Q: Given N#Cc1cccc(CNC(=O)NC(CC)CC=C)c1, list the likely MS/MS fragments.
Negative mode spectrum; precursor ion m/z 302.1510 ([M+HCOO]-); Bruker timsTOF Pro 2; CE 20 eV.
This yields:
strong (>30%): 174.067 [C9H8N3O-] 256.145 [C15H18N3O-]
medium (5-30%): 131.061 [C8H7N2-] 157.041 [C9H5N2O-]
weak (<5%): 129.045 [C8H5N2-]
CCS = 175.7
